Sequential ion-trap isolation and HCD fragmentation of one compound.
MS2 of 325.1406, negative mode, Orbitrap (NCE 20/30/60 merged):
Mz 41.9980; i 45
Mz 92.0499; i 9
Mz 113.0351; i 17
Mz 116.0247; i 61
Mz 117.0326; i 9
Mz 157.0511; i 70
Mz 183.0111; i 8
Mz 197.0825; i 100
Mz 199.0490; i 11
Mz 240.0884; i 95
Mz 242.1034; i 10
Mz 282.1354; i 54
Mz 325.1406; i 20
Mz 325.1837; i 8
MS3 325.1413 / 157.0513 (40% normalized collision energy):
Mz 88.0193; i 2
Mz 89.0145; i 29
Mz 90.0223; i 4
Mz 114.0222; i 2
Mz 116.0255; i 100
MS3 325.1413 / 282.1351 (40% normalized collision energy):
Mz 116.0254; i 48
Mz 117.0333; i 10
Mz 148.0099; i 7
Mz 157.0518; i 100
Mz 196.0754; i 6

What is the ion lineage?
C16H17N6O2-, minus C8H12N2O2 gives C8H5N4-
C16H17N6O2-, minus CHNO gives C15H16N5O-
Adduct	[M-H]-
Formula	C16H18N6O2
Smiles	CC(C)NC(=O)Cc1nnc2cc(-c3nc(C4CC4)no3)ccn12
Name	2-[7-(3-CYCLOPROPYL-1,2,4-OXADIAZOL-5-YL)-[1,2,4]TRIAZOLO[4,3-A]PYRIDIN-3-YL]-N-(PROPAN-2-YL)ACETAMIDE
